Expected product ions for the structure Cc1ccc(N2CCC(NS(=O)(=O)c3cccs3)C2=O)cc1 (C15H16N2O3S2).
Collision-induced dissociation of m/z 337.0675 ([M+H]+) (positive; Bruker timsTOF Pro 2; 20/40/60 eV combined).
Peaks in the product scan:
91.0547 25
98.9904 18
118.0655 16
119.0730 25
120.0812 100
130.9624 64
146.9573 33
174.0918 18
188.0946 37
253.0646 28
266.0304 23
337.0678 87
CCS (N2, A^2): 176.1
